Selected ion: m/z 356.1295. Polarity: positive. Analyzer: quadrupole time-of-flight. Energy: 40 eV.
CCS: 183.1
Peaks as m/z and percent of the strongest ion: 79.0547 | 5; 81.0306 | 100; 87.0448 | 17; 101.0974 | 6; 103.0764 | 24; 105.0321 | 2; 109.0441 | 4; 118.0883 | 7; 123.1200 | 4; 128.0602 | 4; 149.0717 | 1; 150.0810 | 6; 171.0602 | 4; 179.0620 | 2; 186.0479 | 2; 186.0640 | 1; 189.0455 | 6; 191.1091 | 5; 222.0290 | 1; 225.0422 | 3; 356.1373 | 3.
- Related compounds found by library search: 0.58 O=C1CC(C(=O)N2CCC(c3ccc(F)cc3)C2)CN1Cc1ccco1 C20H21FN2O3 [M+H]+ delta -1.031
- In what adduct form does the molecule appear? [M+Na]+
- Determine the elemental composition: C18H23NO3S
- Which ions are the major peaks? 81.0306 C3H6NaO+, 79.0547 C6H7+
- Structure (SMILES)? c1ccccc1N(CC(O)CC)S(=O)(=O)c1cc(C)ccc1C
